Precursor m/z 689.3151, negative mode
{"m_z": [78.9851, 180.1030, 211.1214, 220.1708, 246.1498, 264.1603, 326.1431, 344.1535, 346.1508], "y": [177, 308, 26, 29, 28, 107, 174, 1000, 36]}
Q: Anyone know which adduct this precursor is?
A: [2M-H]-
Q: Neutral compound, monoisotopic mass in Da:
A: 345.1610
Q: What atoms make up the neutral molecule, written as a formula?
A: C16H27NO5S
Q: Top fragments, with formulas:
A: 344.1535 C16H26NO5S-, 326.1431 C16H24NO4S-, 264.1603 C15H22NO3-, 180.1030 C10H14NO2-, 78.9851 CH3O2S-
Q: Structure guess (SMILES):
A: C1(CC(=O)O)(CC(=O)N2CCCC2CS(C)(=O)=O)CCCCC1
Q: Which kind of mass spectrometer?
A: Bruker timsTOF Pro 2
Q: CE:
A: 60 eV
Q: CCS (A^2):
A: 256.4
